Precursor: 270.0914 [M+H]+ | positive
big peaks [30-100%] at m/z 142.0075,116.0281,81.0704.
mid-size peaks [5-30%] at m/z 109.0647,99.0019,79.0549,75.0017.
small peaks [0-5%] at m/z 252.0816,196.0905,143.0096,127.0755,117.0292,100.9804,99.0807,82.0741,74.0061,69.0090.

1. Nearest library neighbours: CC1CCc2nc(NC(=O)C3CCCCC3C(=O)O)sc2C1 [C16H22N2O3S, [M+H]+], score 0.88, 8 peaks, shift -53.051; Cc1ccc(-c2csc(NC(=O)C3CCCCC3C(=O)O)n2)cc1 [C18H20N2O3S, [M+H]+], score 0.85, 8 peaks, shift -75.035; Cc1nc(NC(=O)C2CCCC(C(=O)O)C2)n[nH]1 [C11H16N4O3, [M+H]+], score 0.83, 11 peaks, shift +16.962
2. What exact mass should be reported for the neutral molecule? 269.0834
3. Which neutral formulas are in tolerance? C11H15N3O3S (+2.6 ppm), C7H14F2N5O2P (-4.4 ppm), C9H12FN7S (-6.6 ppm); 27 CHNOPSFCl formulas within 10 ppm
4. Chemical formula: C11H15N3O3S
5. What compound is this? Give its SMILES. C1(C(=O)Nc2nnc(C)s2)CCCCC1C(=O)O
6. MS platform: Bruker timsTOF Pro 2
7. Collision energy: 40 eV
8. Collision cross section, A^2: 158.8
